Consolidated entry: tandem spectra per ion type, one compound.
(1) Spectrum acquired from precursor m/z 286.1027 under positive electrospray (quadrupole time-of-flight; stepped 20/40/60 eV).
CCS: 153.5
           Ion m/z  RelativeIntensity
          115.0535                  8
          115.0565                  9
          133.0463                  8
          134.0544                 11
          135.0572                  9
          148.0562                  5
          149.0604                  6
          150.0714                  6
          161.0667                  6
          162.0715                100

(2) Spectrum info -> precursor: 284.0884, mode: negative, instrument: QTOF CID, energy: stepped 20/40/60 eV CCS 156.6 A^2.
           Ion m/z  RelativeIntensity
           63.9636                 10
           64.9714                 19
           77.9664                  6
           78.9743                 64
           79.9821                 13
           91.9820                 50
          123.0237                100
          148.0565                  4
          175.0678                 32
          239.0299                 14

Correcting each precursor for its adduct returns 285.0954 from 286.1027 as [M+H]+, 285.0957 from 284.0884 as [M-H]-.
1. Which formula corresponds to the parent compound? C12H16FN3O2S
2. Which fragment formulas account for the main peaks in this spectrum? from the [M-H]- precursor, 175.0678 C10H8FN2-, 123.0237 C10H3-, 91.9820 CH2NO2S-, 78.9743 HNO2S-, 64.9714 HO2S-
3. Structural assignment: c1(CCNS(=O)(=O)N(C)C)c[nH]c2cc(F)ccc12
